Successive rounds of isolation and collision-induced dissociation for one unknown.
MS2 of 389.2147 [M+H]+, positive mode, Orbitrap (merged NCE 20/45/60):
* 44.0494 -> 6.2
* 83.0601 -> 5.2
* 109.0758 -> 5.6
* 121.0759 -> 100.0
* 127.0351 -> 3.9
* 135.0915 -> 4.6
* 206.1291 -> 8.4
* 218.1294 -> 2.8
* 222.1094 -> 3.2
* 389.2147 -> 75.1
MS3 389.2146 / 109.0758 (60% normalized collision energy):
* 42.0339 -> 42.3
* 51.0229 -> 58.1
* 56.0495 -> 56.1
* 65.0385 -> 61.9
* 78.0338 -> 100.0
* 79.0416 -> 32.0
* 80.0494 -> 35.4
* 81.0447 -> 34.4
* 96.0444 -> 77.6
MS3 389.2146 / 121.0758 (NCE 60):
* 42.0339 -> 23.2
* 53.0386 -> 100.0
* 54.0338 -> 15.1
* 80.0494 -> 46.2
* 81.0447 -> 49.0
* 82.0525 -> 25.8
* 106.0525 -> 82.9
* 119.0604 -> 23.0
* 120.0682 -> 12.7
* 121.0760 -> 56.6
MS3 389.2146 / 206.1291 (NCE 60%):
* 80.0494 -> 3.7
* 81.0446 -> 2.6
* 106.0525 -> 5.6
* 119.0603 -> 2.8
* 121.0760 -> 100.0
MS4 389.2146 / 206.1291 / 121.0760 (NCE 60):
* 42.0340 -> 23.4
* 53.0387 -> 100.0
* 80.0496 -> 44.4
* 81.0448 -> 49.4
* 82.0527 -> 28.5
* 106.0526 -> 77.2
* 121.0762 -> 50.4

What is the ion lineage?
C21H27F2N4O+, minus C15H18F2N2O gives C6H9N2+
C21H27F2N4O+, minus C14H18F2N2O gives C7H9N2+
C21H27F2N4O+, minus C10H11F2N gives C11H16N3O+, minus C4H7NO gives C7H9N2+
- Give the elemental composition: C21H26F2N4O
- Can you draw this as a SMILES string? Cn1ccnc1C1CN(CCCc2c(F)cccc2F)CC1NC(=O)C1CC1
